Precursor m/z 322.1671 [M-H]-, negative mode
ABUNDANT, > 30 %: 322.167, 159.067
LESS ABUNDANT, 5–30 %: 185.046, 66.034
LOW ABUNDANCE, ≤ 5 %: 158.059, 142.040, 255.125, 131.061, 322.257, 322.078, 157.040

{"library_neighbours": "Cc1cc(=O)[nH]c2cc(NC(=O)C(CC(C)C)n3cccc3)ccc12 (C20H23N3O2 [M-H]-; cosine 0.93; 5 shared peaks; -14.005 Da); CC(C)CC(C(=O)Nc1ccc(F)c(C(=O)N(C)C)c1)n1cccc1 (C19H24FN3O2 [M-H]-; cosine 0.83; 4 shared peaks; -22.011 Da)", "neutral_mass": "323.1746", "candidate_formulas": "C10H22F5N5O (-0.2 ppm), C18H21N5O (-0.7 ppm), C18H29NS2 (+0.7 ppm), C10H23ClFN9 (-1.6 ppm), C15H22FN5O2 (-4.3 ppm); 11 CHNOPSFCl formulas within 5 ppm", "formula": "C18H21N5O", "smiles": "CC(C)CC(C(=O)Nc1cccc(-c2ncn[nH]2)c1)n1cccc1", "instrument": "Orbitrap ID-X", "collision_energy": "NCE 20/45/60 merged"}
